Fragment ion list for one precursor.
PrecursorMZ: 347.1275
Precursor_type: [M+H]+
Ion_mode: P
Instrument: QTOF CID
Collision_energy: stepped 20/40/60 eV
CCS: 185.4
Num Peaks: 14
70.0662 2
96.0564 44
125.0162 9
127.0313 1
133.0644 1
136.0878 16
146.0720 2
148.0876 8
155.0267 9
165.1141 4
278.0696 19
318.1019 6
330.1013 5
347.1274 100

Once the [M+H]+ adduct is accounted for, M = 347.1275 - 1.0073 = 346.1202 Da.
Taking C17H19ClN4O2 from the 90 candidates at 10 ppm (+1.6 ppm error, RDBE 10).
The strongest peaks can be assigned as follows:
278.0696 C13H13ClN3O2+, loss of C4H7N
155.0267 C8H8ClO+, loss of C9H12N4O
136.0878 C7H10N3+, loss of C10H10ClNO2
125.0162 C7H6Cl+, loss of C10H14N4O2; chlorobenzyl
96.0564 C4H6N3+, loss of C13H14ClNO2
Fragment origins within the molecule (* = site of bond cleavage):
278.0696 *c1ccc(NC(=O)Cc2c(Cl)cccc2OC)nn1
155.0267 *Cc1c(Cl)cccc1OC
125.0162 *Cc1c(*)cccc1Cl
96.0564 *Nc1ccc(*)nn1
Answer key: 2-(2-chloro-6-methoxyphenyl)-N-[6-(pyrrolidin-2-yl)pyridazin-3-yl]acetamide (C17H19ClN4O2); SMILES COc1cccc(Cl)c1CC(=O)Nc1ccc(C2CCCN2)nn1
